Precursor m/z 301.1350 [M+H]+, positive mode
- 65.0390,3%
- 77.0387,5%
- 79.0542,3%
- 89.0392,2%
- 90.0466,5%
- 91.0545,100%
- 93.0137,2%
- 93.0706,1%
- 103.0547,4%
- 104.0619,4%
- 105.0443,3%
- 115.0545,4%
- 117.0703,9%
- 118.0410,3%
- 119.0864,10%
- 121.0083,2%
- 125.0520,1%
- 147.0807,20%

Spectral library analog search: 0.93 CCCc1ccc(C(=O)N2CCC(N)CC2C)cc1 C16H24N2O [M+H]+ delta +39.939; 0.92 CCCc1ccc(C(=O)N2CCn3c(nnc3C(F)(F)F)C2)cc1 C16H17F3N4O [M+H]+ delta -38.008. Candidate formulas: C8H19F2N6O2P (+0.7 ppm), C17H17FN2O2 (+1.1 ppm), C10H25N2O4PS (+1.5 ppm), C11H23Cl2FN4 (-2.2 ppm); 36 CHNOPSFCl formulas within 10 ppm. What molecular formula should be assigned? C17H17FN2O2. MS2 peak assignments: 147.0807 C10H11O+, 117.0703 C9H9+, 91.0545 C7H7+, 90.0466 C7H6+, 77.0387 C6H5+. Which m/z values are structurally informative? 91.0545 = benzyl/tropylium, 77.0387 = phenyl. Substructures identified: amide; benzene ring; aryl fluoride. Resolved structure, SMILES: CCCc1ccc(C(=O)Nc2cc(C(N)=O)ccc2F)cc1. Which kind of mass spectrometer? Bruker timsTOF Pro 2. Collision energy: 60 eV. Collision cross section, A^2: 180.2.
